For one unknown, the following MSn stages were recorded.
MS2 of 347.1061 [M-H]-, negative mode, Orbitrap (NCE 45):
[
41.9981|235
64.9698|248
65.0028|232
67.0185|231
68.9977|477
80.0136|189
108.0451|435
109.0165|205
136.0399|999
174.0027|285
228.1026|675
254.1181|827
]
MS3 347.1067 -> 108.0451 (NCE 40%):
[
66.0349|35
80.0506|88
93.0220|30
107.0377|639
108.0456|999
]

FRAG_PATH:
C17H19N2O4S- -(C11H13NO3S)-> C6H6NO-
FORMULA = C17H20N2O4S
SMILES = C1C(c2ccccc2C)CCN1C(=O)c1coc(S(=O)(=O)NC)c1
